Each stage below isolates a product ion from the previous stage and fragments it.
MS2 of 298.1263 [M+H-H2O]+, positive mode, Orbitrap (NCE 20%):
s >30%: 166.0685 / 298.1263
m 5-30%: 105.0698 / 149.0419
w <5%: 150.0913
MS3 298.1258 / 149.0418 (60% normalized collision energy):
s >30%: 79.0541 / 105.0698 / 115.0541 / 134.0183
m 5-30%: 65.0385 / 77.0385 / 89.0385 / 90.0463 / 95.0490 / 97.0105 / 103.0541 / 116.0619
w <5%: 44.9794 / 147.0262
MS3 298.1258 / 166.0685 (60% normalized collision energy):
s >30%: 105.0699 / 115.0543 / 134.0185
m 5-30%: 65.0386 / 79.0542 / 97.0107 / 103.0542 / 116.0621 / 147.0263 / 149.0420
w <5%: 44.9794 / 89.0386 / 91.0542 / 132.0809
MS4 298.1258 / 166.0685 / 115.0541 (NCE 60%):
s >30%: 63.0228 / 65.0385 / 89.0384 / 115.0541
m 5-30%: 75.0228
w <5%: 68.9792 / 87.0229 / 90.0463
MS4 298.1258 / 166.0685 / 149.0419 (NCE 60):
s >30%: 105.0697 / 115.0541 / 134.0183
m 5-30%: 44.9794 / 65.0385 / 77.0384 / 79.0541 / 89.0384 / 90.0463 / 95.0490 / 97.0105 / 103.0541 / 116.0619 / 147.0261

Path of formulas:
C18H20NOS+, minus C9H11NO gives C9H9S+
C18H20NOS+, minus C9H8O gives C9H12NS+, minus H5NS gives C9H7+
C18H20NOS+, minus C9H8O gives C9H12NS+, minus H3N gives C9H9S+
Formula: C18H21NO2S
Smiles: Cc1cccc(CC(=O)NCC2(O)CCCc3sccc32)c1
Name: N-[(4-hydroxy-4,5,6,7-tetrahydro-1-benzothiophen-4-yl)methyl]-2-(3-methylphenyl)acetamide
